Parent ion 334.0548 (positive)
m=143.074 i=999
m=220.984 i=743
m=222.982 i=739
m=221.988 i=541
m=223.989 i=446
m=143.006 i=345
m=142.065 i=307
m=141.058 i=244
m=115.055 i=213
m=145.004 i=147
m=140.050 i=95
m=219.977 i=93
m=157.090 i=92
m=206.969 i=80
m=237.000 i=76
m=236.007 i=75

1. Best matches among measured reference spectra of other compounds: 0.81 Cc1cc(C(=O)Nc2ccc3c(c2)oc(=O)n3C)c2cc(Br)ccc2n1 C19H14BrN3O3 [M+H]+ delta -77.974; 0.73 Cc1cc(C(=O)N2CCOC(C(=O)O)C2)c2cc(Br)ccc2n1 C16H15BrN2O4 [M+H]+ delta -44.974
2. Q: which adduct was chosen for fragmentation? [M+H]+
3. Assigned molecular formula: C15H16BrN3O
4. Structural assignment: Cc1cc(C(=O)N2CCC(N)C2)c2cc(Br)ccc2n1
5. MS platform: Bruker timsTOF Pro 2
6. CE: 60 eV
7. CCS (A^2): 169.5
